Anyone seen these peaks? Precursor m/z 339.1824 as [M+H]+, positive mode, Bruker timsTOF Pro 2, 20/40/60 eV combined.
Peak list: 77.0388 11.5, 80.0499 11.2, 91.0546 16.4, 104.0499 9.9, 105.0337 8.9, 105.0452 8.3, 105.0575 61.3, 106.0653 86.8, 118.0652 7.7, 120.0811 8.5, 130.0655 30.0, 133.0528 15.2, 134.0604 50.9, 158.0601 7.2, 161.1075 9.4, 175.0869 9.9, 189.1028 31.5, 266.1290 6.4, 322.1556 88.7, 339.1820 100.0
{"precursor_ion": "C19H23N4O2+", "fragments": "322.1556 C19H20N3O2+; 189.1028 C11H13N2O+; 134.0604 C8H8NO+; 106.0653 C7H8N+; 105.0575 C7H7N+", "diagnostic_ions": "91.0546 = benzyl/tropylium, 77.0388 = phenyl", "formula": "C19H22N4O2", "rdbe": "11", "smiles": "CN1C(=O)CC(CNCc2ccc(C(N)=O)cc2)C1c1ccncc1"}
